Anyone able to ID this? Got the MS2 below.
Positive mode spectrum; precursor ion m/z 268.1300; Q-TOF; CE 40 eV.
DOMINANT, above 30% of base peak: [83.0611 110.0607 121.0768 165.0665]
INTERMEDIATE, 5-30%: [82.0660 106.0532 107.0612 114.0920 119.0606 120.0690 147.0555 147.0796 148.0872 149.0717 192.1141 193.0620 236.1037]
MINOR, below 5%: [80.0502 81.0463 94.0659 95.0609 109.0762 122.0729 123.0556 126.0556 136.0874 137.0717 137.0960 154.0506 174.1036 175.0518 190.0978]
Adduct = [M+H]+
Formula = C12H17N3O4
Smiles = COCCN1C(=O)CC(C(=O)O)C1c1nccn1C
